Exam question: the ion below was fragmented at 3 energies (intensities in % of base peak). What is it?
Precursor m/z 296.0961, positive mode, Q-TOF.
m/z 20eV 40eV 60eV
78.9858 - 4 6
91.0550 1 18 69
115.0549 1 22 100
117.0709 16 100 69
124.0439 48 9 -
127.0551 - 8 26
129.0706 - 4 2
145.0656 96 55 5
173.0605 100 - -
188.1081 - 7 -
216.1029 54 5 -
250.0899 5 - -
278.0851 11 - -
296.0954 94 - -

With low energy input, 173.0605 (C11H9O2+) is the prominent product ion; with high energy input, 115.0549 (C9H7+) is.
- Note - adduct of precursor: [M+H]+
- Main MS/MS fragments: 278.0851 C14H16NO3S+, 216.1029 C13H14NO2+, 173.0605 C11H9O2+, 145.0656 C10H9O+, 127.0551 C10H7+, 124.0439 C3H10NO2S+, 117.0709 C9H9+, 115.0549 C9H7+
- Chemical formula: C14H17NO4S
- Candidate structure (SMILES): c1ccc(CC2CC(=O)N(CCS(C)(=O)=O)C2=O)cc1
- Compound: 3-benzyl-1-(2-methanesulfonylethyl)pyrrolidine-2,5-dione
